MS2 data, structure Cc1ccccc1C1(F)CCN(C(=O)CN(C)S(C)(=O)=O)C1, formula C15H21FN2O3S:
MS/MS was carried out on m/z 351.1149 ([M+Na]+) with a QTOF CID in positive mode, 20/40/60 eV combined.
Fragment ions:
mass;Relative [%];ion
331.109;100;C15H20N2NaO3S+
351.114;21;C15H21FN2NaO3S+
333.104;9;C15H19FN2NaO2S+
317.080;7;
78.045;3;C6H6+
136.085;3;
91.055;3;C7H7+
153.050;3;
316.067;3;C14H14FN2NaO2S+
